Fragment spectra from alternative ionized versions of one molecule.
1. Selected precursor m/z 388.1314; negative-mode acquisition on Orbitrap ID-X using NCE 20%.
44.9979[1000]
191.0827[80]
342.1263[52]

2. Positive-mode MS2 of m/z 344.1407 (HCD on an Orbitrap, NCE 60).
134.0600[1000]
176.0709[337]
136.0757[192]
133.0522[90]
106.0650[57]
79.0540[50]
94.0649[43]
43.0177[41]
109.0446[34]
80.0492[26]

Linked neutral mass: 343.1332 from 388.1314 as [M+HCOO]-, 343.1334 from 344.1407 as [M+H]+
Q: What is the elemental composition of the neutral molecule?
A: C18H18FN3O3
Q: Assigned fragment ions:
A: from the [M+H]+ precursor, 176.0709 C10H10NO2+; 136.0757 C8H10NO+; 134.0600 C8H8NO+; 133.0522 C8H7NO+; 106.0650 C7H8N+
Q: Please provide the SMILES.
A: Cc1noc(C)c1-c1ccc(CNC(=O)NCc2ccc(F)cc2)o1
